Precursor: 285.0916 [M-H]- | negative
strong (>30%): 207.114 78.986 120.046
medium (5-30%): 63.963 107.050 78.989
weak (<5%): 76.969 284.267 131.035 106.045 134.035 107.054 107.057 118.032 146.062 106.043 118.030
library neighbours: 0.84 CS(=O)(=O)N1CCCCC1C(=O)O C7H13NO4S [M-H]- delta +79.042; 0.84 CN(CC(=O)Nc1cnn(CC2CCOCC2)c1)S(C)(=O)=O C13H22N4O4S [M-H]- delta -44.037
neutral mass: 286.0987
candidate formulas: C12H18N2O4S (+0.5 ppm), C12H24ClFS2 (-1.1 ppm), C8H20ClN4O3P (+9.5 ppm); 44 CHNOPSFCl formulas within 10 ppm
formula: C12H18N2O4S
fragments: 207.114 C11H15N2O2-, 120.046 C7H6NO-, 107.050 C7H7O-, 78.986 CH3O2S-, 63.963 O2S-
groups: amide, methoxy, sulfonamide, benzene ring
smiles: COc1ccc(CNC(=O)CN(C)S(C)(=O)=O)cc1
instrument: Bruker timsTOF Pro 2
collision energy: 20/40/60 eV combined
ccs: 168.5
